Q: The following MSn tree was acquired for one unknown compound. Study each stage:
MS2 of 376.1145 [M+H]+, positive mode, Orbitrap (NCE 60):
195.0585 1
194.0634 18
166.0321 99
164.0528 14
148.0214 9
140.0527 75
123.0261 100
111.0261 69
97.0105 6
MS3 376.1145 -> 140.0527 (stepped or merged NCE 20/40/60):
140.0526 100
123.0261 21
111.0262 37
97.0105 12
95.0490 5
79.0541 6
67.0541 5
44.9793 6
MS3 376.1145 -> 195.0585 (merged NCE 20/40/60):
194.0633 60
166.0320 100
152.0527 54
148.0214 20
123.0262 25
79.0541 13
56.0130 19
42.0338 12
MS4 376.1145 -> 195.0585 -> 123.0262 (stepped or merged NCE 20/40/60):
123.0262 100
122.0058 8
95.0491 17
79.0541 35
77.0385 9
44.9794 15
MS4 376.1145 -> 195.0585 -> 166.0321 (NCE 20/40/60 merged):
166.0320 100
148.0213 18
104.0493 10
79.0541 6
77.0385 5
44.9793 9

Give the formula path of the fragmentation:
C18H22N3O2S2+ -(C11H12N2O2S)-> C7H10NS+
C18H22N3O2S2+ -(C9H11NOS)-> C9H11N2OS+ -(C2H4N2O)-> C7H7S+
C18H22N3O2S2+ -(C9H11NOS)-> C9H11N2OS+ -(CH3N)-> C8H8NOS+
Write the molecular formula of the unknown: C18H21N3O2S2. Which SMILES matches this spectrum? O=C(CCNC(=O)N1CCc2sccc2C1)N1CCc2sccc2C1.
